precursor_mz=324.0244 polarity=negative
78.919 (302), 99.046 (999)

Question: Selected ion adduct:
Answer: [M-H]-
Question: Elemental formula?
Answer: C14H16BrNO3
Question: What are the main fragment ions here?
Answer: 99.046 C5H7O2-, 78.919 Br-
Question: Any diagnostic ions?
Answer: 78.919 = bromide
Question: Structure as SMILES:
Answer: Cc1cc(NC(=O)COC(=O)C2CC2C)ccc1Br
Question: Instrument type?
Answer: Bruker timsTOF Pro 2
Question: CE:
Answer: 60 eV
Question: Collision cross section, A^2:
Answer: 172.7
